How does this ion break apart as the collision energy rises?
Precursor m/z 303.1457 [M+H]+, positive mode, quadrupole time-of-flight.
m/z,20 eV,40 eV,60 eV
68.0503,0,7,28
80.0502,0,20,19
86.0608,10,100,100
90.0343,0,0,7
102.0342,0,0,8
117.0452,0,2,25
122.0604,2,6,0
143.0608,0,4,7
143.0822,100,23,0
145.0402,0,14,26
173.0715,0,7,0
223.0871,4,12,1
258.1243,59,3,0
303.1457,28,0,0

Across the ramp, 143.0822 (C6H11N2O2+) is the base peak at the low end and 86.0608 (C4H8NO+) at the high end.
Formula	C15H18N4O3
Smiles	N#Cc1ccccc1NC(=O)CCN1CC(O)CC1C(N)=O
